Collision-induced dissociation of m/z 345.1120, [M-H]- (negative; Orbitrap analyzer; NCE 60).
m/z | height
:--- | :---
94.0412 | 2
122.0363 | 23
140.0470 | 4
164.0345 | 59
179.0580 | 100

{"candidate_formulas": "C15H15FN6O3 (+0.9 ppm), C15H23O7P (+3.3 ppm), C14H20ClFN4O3 (-4.4 ppm); 44 CHNOPSFCl formulas within 5 ppm", "formula": "C15H15FN6O3", "smiles": "Cn1c(=O)c2c(ncn2CCC(=O)Nc2ccncc2F)n(C)c1=O"}
